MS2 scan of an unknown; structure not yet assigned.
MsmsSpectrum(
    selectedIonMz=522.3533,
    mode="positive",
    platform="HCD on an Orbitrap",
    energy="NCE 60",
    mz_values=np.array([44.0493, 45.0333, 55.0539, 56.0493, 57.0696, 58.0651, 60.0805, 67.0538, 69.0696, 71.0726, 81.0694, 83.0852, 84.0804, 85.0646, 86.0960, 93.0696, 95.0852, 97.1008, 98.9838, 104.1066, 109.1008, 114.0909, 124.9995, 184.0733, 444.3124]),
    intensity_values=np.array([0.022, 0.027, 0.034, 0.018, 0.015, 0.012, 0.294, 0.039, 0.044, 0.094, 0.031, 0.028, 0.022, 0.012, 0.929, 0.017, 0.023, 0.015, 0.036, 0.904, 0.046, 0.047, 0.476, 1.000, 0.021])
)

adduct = [M]+
precursor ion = C26H53NO7P+
fragments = 184.0733 C5H15NO4P+, 104.1066 C5H14NO+, 86.0960 C5H12N+
diagnostic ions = 184.0733 = phosphocholine head group; 104.1066 = choline; 60.0805 = protonated trimethylamine
formula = C26H53NO7P+
class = Lipids and lipid-like molecules > Glycerophospholipids
groups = ester; alcohol; quaternary ammonium; phosphate; long alkyl chain
smiles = CCCCCCCCC=CCCCCCCCC(=O)OCC(O)COP(=O)(O)OCC[N+](C)(C)C
name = 1-Oleoylglycerophosphocholine
